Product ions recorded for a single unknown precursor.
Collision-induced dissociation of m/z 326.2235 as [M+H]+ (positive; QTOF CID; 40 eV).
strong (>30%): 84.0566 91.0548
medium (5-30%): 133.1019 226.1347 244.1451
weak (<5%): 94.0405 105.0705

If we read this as [M+H]+, the neutral should be 326.2235 - 1.0073 = 325.2162 Da.
10 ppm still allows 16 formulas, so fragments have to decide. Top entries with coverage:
C20H27N3O +2.5 ppm, 100%
C18H32NO2P -2.6 ppm, 100%
C19H32ClNO -3.1 ppm, 100%
C13H24FN9 +7.2 ppm, 100%
Although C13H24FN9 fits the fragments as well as C20H27N3O does, the formula is C20H27N3O (+2.5 ppm, RDBE 9).
Going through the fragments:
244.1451 C14H18N3O+, loss of C6H10
226.1347 C14H16N3+, loss of C6H12O
133.1019 C10H13+, loss of C10H15N3O
94.0405 C4H4N3+, loss of C16H24O
91.0548 C7H7+, loss of C13H21N3O; benzyl/tropylium
84.0566 C3H6N3+, loss of C17H22O
Give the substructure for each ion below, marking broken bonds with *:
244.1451 *n1ccc(NC(=O)C(c2ccccc2)C(C)C)n1
133.1019 *C(c1ccccc1)C(C)C
91.0548 *C(*)c1ccccc1
84.0566 *Nc1ccn(*)n1
What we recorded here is N-(1-cyclohexyl-1H-pyrazol-3-yl)-3-methyl-2-phenylbutanamide, with formula C20H27N3O and SMILES CC(C)C(C(=O)Nc1ccn(C2CCCCC2)n1)c1ccccc1.
